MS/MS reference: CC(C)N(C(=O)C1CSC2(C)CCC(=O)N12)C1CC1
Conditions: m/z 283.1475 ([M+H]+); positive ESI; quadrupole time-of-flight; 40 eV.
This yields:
82.0655 ; intensité 8 (C5H8N+) | 94.0658 ; intensité 95 (C6H8N+) | 98.0605 ; intensité 8 (C5H8NO+) | 110.0604 ; intensité 8 (C6H8NO+) |
122.0610 ; intensité 27 (C7H8NO+) | 128.0536 ; intensité 51 (C6H10NS+) | 156.0485 ; intensité 100 (C7H10NOS+) | 158.0453 ; intensité 7
